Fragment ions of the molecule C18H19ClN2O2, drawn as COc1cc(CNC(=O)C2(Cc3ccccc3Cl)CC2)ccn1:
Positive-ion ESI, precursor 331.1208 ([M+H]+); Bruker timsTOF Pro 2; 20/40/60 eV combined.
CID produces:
- BIG PEAKS, >30%: 331.122 [C18H20ClN2O2+]
- MID-SIZE PEAKS, 5-30%: 130.078 [C10H10+]; 137.071 [C7H9N2O+]; 129.070 [C10H9+]; 123.066; 125.016 [C7H6Cl+]; 165.047 [C10H10Cl+]
- SMALL PEAKS, <5%: 110.060 [C6H8NO+]; 128.062 [C10H8+]; 115.055 [C9H7+]; 122.060 [C7H8NO+]; 105.046 [C6H5N2+]; 80.050 [C5H6N+]; 91.042 [C6H5N+]; 94.066 [C6H8N+]; 193.042 [C11H10ClO+]; 136.076
